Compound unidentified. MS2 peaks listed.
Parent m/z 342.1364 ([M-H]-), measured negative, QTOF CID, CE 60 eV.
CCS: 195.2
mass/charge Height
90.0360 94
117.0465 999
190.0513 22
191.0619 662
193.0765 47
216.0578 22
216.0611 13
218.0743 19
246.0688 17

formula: C20H17N5O
smiles: N#Cc1ccc(Nc2cccc(C(=O)Nc3cc4n(n3)CCC4)c2)cc1
name: 3-[(4-cyanophenyl)amino]-N-{4H,5H,6H-pyrrolo[1,2-b]pyrazol-2-yl}benzamide
